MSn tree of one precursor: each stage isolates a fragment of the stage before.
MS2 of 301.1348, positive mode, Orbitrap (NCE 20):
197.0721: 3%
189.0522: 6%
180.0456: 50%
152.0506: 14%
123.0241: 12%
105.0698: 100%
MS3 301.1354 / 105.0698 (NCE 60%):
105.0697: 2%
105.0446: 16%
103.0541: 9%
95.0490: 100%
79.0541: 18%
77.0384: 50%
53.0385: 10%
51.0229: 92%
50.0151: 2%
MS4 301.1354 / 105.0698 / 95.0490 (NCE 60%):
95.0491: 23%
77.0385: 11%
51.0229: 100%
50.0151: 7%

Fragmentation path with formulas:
C17H18FN2O2+, minus C9H9FN2O2 gives C8H9+
Which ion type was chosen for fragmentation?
[M+H]+
Assigned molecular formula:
C17H17FN2O2
Can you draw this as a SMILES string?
CC(NC(=O)CNC(=O)c1cccc(F)c1)c1ccccc1
